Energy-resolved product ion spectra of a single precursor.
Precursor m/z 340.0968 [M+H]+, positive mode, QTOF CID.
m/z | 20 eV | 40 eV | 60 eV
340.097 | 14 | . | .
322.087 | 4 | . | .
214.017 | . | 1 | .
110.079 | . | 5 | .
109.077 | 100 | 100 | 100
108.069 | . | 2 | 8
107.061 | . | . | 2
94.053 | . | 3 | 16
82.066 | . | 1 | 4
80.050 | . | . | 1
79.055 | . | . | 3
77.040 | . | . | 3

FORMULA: C14H17N3O5S
SMILES: CCc1cc(CNS(=O)(=O)c2ccc(C(=O)O)c(OC)c2)[nH]n1
